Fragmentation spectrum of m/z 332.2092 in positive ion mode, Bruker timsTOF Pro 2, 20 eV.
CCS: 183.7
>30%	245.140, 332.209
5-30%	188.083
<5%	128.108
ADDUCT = [M+H]+
FORMULA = C17H25N5O2
FRAGMENTS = 245.140 C13H17N4O+, 188.083 C10H10N3O+
NEUTRAL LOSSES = C4H9NO (morpholine) to 245.140
GROUPS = amide, tertiary amine, pyridine, morpholine, pyrazole
SMILES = Cc1nc2c(cc1C(=O)NCC(C)N1CCOCC1)c(C)nn2C
NAME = 1,3,6-trimethyl-N-[2-(morpholin-4-yl)propyl]-1H-pyrazolo[3,4-b]pyridine-5-carboxamide
